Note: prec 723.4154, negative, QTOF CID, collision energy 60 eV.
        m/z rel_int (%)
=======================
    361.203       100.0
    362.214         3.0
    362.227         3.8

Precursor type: [2M-H]-. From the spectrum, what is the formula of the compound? C22H26N4O. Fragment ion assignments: 361.203 C22H25N4O-. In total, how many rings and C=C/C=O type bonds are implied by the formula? 12.
